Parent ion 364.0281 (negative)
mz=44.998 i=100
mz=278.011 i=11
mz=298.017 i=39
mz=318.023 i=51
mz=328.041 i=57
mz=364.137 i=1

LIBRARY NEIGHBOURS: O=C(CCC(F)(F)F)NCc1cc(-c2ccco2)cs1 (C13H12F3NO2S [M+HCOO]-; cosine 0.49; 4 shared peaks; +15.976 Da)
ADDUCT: [M+HCOO]-
FORMULA: C13H12F3NOS2
SMILES: O=C(CCC(F)(F)F)NCc1cc(-c2ccsc2)cs1
INSTRUMENT: Orbitrap ID-X
COLLISION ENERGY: 15% (normalized)
